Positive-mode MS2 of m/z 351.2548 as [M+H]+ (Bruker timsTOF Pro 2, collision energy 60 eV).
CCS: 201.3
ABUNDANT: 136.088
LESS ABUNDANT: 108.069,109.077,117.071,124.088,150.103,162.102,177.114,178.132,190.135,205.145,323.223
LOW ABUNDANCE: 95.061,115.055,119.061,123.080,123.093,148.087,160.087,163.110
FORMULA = C22H30N4
SMILES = Cc1cc(N2CCC(NCc3ccc(C4CCC4)cc3)CC2)nc(C)n1
